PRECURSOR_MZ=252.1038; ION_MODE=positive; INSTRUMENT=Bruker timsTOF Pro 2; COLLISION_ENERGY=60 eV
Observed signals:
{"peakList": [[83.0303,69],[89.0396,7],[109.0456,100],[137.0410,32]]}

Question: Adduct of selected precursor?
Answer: [M+H]+
Question: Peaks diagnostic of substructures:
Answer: 109.0456 = fluorobenzyl
Question: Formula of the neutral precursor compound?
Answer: C13H14FNO3
Question: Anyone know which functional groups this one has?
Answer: carboxylic acid, amide, benzene ring, pyrrolidine, aryl fluoride
Question: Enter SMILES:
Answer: Cc1ccc(C(=O)N2CCC(C(=O)O)C2)c(F)c1
Question: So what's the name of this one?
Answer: 1-(2-fluoro-4-methylbenzoyl)pyrrolidine-3-carboxylic acid
